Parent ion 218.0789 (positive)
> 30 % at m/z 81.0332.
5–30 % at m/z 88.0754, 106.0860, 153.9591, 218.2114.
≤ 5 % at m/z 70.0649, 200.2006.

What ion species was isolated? [M+Na]+
What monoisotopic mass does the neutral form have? 195.0895
What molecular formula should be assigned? C10H13NO3
Elemental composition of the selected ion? C10H13NNaO3+
Name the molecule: 2-Cyclohexyl-oxazole-4-carboxylic acid
Annotation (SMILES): O=C(O)c1coc(C2CCCCC2)n1
Which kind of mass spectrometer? Orbitrap ID-X
Energy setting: NCE 30
